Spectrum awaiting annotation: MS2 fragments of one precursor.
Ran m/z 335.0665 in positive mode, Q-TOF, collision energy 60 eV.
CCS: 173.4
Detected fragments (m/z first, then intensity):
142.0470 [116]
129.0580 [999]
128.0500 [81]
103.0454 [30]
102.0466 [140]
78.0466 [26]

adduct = [M+H]+
formula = C16H12F2N2O2S
rdbe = 11
groups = aniline nitrogen; sulfonamide; benzene ring; pyridine; aryl fluoride
smiles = CN(c1cc(F)ccc1F)S(=O)(=O)c1ccc2ncccc2c1
name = N-(2,5-difluorophenyl)-N-methylquinoline-6-sulfonamide
